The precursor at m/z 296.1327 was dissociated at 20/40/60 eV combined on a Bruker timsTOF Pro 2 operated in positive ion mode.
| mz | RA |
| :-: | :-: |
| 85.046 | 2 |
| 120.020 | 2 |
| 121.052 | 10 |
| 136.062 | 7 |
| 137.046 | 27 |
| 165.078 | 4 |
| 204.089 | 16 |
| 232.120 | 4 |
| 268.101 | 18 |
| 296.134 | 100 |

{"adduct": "[M+H]+", "neutral_mass": "295.1245", "precursor_ion": "C13H16F2N5O+", "formula": "C13H15F2N5O", "rdbe": "8", "groups": "aniline nitrogen", "smiles": "CCNc1cnc(-c2noc(CC3CC(F)(F)C3)n2)cn1"}
